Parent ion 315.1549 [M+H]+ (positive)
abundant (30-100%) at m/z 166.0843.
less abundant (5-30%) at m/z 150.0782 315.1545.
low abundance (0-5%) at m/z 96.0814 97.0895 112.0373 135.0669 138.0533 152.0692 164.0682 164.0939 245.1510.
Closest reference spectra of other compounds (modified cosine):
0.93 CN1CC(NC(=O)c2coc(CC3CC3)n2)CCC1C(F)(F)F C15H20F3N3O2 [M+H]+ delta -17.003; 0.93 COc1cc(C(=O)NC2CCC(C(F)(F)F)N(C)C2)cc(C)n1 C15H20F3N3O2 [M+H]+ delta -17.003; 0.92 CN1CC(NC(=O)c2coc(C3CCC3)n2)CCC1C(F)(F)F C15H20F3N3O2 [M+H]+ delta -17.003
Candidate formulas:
C14H22N2O6 (-0.5 ppm), C10H18F4N6O (-0.6 ppm), C13H17F3N6 (+3.0 ppm), C12H19FN6O3 (-8.4 ppm); 38 CHNOPSFCl formulas within 10 ppm
MolecularFormula:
C13H17F3N6
Main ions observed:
166.0843 C7H11F3N+, 150.0782 C6H8N5+, 138.0533 C5H7F3N+, 135.0669 C6H7N4+
SMILES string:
Cc1nnc2ccc(NC3CCC(C(F)(F)F)N(C)C3)nn12
MS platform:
Bruker timsTOF Pro 2
Energy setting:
40 eV
Collision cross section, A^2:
172.5
